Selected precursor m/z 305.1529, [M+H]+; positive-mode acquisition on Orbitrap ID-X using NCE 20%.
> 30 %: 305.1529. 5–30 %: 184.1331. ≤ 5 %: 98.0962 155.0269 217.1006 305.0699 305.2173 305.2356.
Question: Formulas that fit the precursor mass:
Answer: C13H24N2O4S (-0.2 ppm), C16H21ClN4 (+0.5 ppm), C11H18F2N6O2 (-1.0 ppm), C14H25FN2S2 (+4.3 ppm); 14 CHNOPSFCl formulas within 5 ppm
Question: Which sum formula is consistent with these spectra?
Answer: C13H24N2O4S
Question: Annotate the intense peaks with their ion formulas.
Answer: 184.1331 C10H18NO2+
Question: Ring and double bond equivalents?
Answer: 3
Question: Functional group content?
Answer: tertiary amine, sulfonamide, piperidine
Question: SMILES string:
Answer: O=S(=O)(NC1CCCN(CC2COCCO2)C1)C1CC1
Question: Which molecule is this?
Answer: N-{1-[(1,4-dioxan-2-yl)methyl]piperidin-3-yl}cyclopropanesulfonamide
